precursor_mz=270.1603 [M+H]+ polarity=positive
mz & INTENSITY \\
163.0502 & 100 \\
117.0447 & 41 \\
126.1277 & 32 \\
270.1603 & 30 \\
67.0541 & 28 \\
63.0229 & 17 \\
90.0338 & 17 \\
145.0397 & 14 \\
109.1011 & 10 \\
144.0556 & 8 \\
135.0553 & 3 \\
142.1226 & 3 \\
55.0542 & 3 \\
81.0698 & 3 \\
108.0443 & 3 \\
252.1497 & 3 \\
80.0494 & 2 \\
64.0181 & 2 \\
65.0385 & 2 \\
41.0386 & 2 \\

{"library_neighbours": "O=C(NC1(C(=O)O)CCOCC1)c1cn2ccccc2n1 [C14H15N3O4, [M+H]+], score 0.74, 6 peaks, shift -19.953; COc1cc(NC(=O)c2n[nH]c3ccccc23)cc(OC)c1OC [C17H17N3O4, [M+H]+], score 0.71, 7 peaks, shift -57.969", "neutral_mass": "269.1528", "formula": "C16H19N3O", "smiles": "O=C(c1c[nH]c2cccnc12)N1CCCC1C1CCC1", "instrument": "Orbitrap ID-X, MSn scans merged into one pseudo-MS2", "collision_energy": "merged NCE 20/30/40/60"}
